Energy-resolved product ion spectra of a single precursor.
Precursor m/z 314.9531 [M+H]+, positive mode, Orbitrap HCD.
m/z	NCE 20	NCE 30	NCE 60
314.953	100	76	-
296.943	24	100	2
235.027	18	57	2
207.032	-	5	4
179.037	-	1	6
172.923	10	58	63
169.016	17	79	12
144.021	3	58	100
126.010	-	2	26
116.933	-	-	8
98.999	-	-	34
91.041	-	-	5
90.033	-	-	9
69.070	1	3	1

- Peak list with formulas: 296.943 C11H7BrClN2O+; 235.027 C11H8ClN2O2+; 172.923 C5H2BrO2+; 169.016 C7H6ClN2O+; 126.010 C6H5ClN+
- Molecular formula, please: C11H8BrClN2O2
- Translate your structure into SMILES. Cc1nc(NC(=O)c2ccc(Br)o2)ccc1Cl
